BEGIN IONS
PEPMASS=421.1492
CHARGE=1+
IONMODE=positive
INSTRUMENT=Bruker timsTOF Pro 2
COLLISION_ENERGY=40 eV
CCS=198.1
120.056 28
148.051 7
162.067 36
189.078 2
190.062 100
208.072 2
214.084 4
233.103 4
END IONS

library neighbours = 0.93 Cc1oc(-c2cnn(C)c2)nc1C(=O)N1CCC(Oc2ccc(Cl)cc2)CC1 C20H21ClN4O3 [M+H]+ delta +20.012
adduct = [M+H]+
formula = C20H19F3N4O3
fragments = 233.103 C11H13N4O2+, 148.051 C7H6N3O+, 120.056 C6H6N3+
smiles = c1cc(C(F)(F)F)ccc1C1CN(C(=O)c2nc(-c3cnn(C)c3)oc2C)CCO1
name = 4-[5-methyl-2-(1-methyl-1H-pyrazol-4-yl)-1,3-oxazole-4-carbonyl]-2-[4-(trifluoromethyl)phenyl]morpholine
